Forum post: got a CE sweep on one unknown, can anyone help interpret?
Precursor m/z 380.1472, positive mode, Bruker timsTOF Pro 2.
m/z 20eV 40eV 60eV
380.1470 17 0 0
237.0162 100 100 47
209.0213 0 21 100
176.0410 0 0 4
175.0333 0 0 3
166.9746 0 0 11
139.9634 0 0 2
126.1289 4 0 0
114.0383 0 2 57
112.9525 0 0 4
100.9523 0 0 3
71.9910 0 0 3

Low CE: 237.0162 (C10H9N2OS2+) most intense. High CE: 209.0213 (C9H9N2S2+) most intense.
Question: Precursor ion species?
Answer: [M+H]+
Question: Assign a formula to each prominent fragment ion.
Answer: 237.0162 C10H9N2OS2+, 209.0213 C9H9N2S2+, 166.9746 C6H3N2S2+
Question: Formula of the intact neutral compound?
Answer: C18H25N3O2S2
Question: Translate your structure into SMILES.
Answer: CC(CO)N(CC1CCC1)C(=O)c1cc2sc(N3CCCC3)nc2s1
